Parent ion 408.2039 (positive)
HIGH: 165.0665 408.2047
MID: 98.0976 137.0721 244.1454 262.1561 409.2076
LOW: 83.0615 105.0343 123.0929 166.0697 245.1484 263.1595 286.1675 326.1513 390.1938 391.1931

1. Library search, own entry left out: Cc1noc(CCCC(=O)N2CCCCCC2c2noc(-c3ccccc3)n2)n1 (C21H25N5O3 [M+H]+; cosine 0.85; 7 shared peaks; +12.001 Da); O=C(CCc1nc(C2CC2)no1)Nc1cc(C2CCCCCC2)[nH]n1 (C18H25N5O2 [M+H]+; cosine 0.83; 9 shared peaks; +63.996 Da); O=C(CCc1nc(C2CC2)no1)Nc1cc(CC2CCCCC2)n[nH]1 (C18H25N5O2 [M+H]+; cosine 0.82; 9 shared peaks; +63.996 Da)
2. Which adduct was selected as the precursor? [M+H]+
3. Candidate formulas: C15H31F2NO9 (-0.2 ppm), C10H28F2N9O4P (-0.9 ppm), C22H25N5O3 (+2.2 ppm), C21H30ClN3O3 (-2.3 ppm), C17H25F4N5O2 (+5.4 ppm); 86 CHNOPSFCl formulas within 10 ppm
4. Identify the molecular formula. C22H25N5O3
5. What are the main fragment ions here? 390.1938 C22H24N5O2+, 262.1561 C14H20N3O2+, 244.1454 C14H18N3O+, 165.0665 C8H9N2O2+, 137.0721 C7H9N2O+, 98.0976 C6H12N+
6. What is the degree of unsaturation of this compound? 13
7. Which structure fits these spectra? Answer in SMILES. C1CCCCC(c2noc(-c3ccccc3)n2)N1C(=O)CCc1nc(C2CC2)no1
8. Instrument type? Bruker timsTOF Pro 2
9. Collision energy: 20 eV
10. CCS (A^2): 206.1
